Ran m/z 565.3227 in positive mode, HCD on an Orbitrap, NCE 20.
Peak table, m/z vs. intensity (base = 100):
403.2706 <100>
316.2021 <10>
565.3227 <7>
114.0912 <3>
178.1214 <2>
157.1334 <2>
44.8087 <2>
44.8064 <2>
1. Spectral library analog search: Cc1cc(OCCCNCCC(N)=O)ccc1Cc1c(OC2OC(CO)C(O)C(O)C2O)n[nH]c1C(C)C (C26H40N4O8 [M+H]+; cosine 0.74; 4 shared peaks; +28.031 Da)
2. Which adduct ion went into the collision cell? [M+H]+
3. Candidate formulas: C26H52ClF2O6P (-0.7 ppm), C28H44N4O8 (-0.9 ppm), C32H44F4N2S (-1.3 ppm), C34H45ClF4 (+1.5 ppm), C20H45FN6O11 (+4.2 ppm); 139 CHNOPSFCl formulas within 5 ppm
4. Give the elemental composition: C28H44N4O8
5. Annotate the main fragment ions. 403.2706 C22H35N4O3+, 316.2021 C18H26N3O2+
6. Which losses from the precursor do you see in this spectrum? C6H10O5 (an anhydrohexose) to 403.2706
7. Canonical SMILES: Cc1cc(OCCCNCC(C)(C)C(N)=O)ccc1Cc1c(OC2OC(CO)C(O)C(O)C2O)n[nH]c1C(C)C
8. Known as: Mizagliflozin
